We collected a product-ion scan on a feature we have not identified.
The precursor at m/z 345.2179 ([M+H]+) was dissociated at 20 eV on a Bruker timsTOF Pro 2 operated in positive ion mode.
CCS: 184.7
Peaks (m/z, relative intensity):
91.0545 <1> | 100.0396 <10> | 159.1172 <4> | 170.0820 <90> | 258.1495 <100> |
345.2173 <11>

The [M+H]+ assignment implies a neutral mass of 345.2179 - 1.0073 = 344.2106 Da.
Formula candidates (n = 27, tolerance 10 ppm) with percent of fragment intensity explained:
C11H30FN6O3P +1.5 ppm, 94%
C20H28N2O3 +1.8 ppm, 100%
C14H29N6O2P +4.8 ppm, 56%
C13H25FN8O2 +6.3 ppm, 56%
Fragment-based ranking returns C20H28N2O3; error = +1.8 ppm, RDBE = 8.
Working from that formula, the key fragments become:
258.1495 C16H20NO2+, loss of morpholine (C4H9NO)
170.0820 C8H12NO3+, loss of C12H17N
159.1172 C12H15+, loss of C8H14N2O3
100.0396 C4H6NO2+, loss of C16H23NO
Possible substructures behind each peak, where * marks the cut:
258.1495 *C(=O)CCC(=O)NC1CCCC1Cc1ccccc1
170.0820 *C(=O)CCC(=O)N1CCOCC1
159.1172 *C1CCCC1Cc1ccccc1
100.0396 *NC(=O)CCC(*)=O
Identified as N-(2-benzylcyclopentyl)-4-(morpholin-4-yl)-4-oxobutanamide (C20H28N2O3); SMILES: O=C(CCC(=O)N1CCOCC1)NC1CCCC1Cc1ccccc1
